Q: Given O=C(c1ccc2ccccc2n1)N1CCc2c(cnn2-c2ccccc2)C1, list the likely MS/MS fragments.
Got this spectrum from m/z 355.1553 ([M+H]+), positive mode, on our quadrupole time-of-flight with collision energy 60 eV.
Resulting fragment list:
- 128.0501/100 "C9H6N+"
- 156.0800/11 "C11H10N+"
- 166.0659/8 "C12H8N+"
- 167.0724/9 "C12H9N+"
- 168.0696/13 "C11H8N2+"
- 181.0771/14 "C12H9N2+"
- 182.0846/24 "C12H10N2+"
CCS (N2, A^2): 192.0
